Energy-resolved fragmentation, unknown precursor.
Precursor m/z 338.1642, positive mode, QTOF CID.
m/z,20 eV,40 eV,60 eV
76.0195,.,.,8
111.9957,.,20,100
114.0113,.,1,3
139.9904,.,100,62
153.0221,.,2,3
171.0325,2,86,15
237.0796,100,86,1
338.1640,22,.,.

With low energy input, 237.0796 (C12H14ClN2O+) is the prominent product ion; with high energy input, 111.9957 (C5H3ClN+) is.
{"adduct": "[M+H]+", "fragments": "237.0796 C12H14ClN2O+, 171.0325 C7H8ClN2O+, 139.9904 C6H3ClNO+, 111.9957 C5H3ClN+", "formula": "C17H24ClN3O2", "smiles": "COC1CCN(C2CCCC2N(C)C(=O)c2cncc(Cl)c2)C1"}
